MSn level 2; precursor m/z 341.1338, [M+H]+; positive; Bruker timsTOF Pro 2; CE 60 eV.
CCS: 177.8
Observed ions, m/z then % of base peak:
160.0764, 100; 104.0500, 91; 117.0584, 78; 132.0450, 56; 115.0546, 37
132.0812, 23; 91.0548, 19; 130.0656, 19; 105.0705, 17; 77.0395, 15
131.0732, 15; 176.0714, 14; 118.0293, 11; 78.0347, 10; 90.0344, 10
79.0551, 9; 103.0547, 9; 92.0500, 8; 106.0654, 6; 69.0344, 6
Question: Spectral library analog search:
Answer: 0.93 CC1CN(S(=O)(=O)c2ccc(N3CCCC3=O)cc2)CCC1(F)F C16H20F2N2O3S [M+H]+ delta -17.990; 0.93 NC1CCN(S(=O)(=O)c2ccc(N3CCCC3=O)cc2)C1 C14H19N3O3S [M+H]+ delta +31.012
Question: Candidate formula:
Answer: C16H21FN2O3S
Question: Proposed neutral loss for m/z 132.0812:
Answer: C7H12FNO3S
Question: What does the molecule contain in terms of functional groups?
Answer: lactam; sulfonamide; benzene ring; piperidine
Question: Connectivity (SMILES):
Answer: CC1(F)CCCN(S(=O)(=O)c2ccc(N3CCCC3=O)cc2)C1
